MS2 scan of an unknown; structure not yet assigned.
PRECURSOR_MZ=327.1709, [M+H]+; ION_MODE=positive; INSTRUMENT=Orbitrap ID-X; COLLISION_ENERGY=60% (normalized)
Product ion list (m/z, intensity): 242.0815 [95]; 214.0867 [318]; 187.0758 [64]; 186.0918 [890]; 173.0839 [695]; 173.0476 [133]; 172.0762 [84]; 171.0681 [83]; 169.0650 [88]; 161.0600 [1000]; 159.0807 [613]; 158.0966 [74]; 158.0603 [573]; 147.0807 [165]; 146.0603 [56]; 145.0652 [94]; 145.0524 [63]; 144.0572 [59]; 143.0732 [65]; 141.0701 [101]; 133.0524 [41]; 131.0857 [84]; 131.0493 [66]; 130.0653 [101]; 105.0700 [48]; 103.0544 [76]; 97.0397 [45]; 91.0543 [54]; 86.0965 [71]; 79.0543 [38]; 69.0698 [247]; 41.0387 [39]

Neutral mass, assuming [M+H]+: 327.1709 - 1.0073 = 326.1636 Da.
19 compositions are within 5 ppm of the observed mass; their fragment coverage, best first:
C19H22N2O3 +1.8 ppm, 100%
C13H23N6O2P +4.9 ppm, 92%
C9H20F2N8O3 +3.0 ppm, 89%
C9H23FN8O2S -3.8 ppm, 81%
Highest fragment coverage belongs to C19H22N2O3, which deviates by +1.8 ppm and has RDBE 10.
Given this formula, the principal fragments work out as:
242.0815 C14H12NO3+, loss of C5H11N
214.0867 C13H12NO2+, loss of C6H11NO
186.0918 C12H12NO+, loss of C7H11NO2
173.0839 C11H11NO+, loss of C8H12NO2
173.0476 C10H7NO2+, loss of C9H16NO
169.0650 C12H9O+, loss of C7H14N2O2
158.0603 C10H8NO+, loss of C9H15NO2
130.0653 C9H8N+, loss of C10H15NO3
69.0698 C5H9+, loss of C14H14N2O3
Fragments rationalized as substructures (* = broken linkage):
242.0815 *C(=O)Cc1cc(-c2ccc3c(c2)CC(C)O3)on1
214.0867 *Cc1cc(-c2ccc3c(c2)CC(C)O3)on1
69.0698 *C1CCCC1
Spectrum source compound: CC1Cc2cc(-c3cc(CC(=O)NC4CCCC4)no3)ccc2O1, C19H22N2O3.
